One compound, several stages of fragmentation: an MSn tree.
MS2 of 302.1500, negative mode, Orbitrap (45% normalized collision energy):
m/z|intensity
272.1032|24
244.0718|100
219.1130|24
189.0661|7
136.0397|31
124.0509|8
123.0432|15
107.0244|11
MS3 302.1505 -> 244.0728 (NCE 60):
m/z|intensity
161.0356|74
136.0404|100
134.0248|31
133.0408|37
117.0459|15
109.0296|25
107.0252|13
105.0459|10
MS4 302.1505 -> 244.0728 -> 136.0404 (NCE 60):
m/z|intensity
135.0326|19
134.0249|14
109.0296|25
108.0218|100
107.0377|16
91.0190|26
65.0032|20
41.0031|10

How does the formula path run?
C16H20N3O3- -(C4H10)-> C12H10N3O3-
adduct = [M-H]-
formula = C16H21N3O3
smiles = CCOc1ccc(CNc2nc(=O)cc(C)[nH]2)cc1OCC
